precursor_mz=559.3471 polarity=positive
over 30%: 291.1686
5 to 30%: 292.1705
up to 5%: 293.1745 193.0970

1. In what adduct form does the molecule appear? [2M+Na]+
2. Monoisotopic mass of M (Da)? 268.1787
3. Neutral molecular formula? C14H24N2O3
4. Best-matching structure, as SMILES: NC(=O)CC1CCN(C(=O)CC2(O)CCCCC2)C1
5. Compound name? 2-{1-[2-(1-hydroxycyclohexyl)acetyl]pyrrolidin-3-yl}acetamide
6. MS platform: Bruker timsTOF Pro 2
7. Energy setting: 40 eV
8. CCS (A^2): 231.7
